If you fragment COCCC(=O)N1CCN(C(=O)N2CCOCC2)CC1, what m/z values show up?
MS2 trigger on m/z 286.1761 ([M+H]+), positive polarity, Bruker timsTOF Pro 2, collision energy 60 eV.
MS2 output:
peak_list <- data.frame(mz = c(68.050, 70.030, 70.066, 71.062, 84.069, 85.077, 88.077, 113.071, 114.056),
  ab = c(38, 1000, 181, 117, 22, 65, 22, 291, 340))
